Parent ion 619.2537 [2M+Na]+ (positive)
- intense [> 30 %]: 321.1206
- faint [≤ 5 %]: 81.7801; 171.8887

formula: C17H18N2O3
fragments: 321.1206 C17H18N2NaO3+
rdbe: 10
instrument: Bruker timsTOF Pro 2
collision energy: 40 eV
ccs: 257.7
